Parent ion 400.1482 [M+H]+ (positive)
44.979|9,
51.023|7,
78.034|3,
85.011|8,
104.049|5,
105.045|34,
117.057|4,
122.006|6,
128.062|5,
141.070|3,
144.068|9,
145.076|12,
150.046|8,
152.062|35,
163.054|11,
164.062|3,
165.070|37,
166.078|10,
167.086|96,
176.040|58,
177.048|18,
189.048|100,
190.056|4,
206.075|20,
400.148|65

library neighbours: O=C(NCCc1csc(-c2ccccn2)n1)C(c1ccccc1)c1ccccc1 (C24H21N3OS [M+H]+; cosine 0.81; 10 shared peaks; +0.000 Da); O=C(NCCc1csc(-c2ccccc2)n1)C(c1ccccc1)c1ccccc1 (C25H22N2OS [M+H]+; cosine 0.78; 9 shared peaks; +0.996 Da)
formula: C24H21N3OS
class: Benzene and substituted derivatives / Diphenylmethanes
smiles: O=C(NCCc1csc(-c2ccncc2)n1)C(c1ccccc1)c1ccccc1
instrument: Orbitrap ID-X, MSn scans merged into one pseudo-MS2
collision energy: merged NCE 20/40/45/60
